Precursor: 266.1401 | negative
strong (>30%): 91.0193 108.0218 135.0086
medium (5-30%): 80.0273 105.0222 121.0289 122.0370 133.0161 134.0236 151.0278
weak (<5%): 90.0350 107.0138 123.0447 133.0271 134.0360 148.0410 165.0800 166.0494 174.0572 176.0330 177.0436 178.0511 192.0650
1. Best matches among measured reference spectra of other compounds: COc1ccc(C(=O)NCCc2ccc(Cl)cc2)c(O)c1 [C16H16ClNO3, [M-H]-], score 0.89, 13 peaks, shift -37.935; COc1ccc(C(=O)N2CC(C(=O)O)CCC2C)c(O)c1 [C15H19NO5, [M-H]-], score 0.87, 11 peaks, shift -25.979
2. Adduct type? [M-H]-
3. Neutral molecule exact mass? 267.1471
4. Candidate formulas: C14H21NO4 (+1.2 ppm), C7H21N7O2S (-1.4 ppm), C15H17N5 (-3.8 ppm), C7H18FN7O3 (+7.0 ppm); 11 CHNOPSFCl formulas within 10 ppm
5. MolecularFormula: C14H21NO4
6. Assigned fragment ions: 135.0086 C7H3O3-, 108.0218 C6H4O2-, 105.0222 C6H3NO-, 91.0193 C6H3O-, 80.0273 C5H4O-
7. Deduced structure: COc1ccc(C(=O)NC(C)(C)C(C)(C)O)c(O)c1
8. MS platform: Bruker timsTOF Pro 2
9. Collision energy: 60 eV
10. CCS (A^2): 165.2
